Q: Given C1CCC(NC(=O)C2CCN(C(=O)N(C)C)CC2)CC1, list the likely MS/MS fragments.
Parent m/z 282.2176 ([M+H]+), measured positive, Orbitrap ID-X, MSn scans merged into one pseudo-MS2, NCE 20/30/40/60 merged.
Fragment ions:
[55.0542 37] C4H7+|[56.0494 31] C3H6N+|[72.0441 18] C3H6NO+|[83.0853 9] C6H11+|[84.0807 74] C5H10N+|[94.0651 12] C6H8N+|[112.0755 100] C6H10NO+|[164.0931 10]|[194.1539 13] C12H20NO+|[237.1598 18] C13H21N2O2+|[282.2181 30] C15H28N3O2+.
